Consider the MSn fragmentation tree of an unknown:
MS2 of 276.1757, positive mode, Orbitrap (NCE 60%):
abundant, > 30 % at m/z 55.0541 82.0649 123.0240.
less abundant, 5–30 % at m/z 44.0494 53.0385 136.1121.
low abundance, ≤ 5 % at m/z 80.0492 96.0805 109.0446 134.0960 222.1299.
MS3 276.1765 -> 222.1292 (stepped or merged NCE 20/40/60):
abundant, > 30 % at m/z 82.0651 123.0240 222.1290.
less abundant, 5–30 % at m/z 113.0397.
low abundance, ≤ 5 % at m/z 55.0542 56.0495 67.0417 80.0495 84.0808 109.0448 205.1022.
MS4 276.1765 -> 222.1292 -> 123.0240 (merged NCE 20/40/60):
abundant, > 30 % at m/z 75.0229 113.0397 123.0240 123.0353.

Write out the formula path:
C17H23FNO+ -(C4H6)-> C13H17FNO+ -(C6H13N)-> C7H4FO+
Q: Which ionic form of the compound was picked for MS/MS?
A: [M+H]+
Q: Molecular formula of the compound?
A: C17H22FNO
Q: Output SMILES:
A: O=C(CC1CCN(CC2CC2)CC1)c1ccc(F)cc1
